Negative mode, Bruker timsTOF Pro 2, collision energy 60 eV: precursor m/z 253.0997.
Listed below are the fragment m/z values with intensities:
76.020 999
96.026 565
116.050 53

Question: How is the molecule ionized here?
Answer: [M-H]-
Question: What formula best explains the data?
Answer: C12H15FN2O3
Question: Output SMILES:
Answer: CCC(C)C(NC(=O)c1ccncc1F)C(=O)O
